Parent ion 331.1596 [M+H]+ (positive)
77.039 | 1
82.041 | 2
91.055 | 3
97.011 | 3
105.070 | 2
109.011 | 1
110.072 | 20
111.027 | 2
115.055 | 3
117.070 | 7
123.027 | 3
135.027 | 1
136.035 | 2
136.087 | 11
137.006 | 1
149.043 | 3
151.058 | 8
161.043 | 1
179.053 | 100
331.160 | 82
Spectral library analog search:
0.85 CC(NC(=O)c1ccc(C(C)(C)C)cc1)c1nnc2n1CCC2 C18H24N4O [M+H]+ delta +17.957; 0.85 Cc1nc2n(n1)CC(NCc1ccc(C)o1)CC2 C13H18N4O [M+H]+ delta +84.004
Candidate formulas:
C12H26O10 (-0.8 ppm), C15H27N2O2PS (-2.3 ppm), C17H22N4OS (+2.7 ppm), C14H18N8O2 (-8.9 ppm); 46 CHNOPSFCl formulas within 10 ppm
What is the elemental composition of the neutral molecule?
C17H22N4OS
Formula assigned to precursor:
C17H23N4OS+
MS2 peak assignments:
179.053 C10H11OS+; 136.087 C7H10N3+; 110.072 C5H8N3+
What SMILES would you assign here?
CC1CCc2c(C(=O)NC(C)c3nnc4n3CCC4)csc2C1
MS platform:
Bruker timsTOF Pro 2
Energy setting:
20/40/60 eV combined
CCS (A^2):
186.3
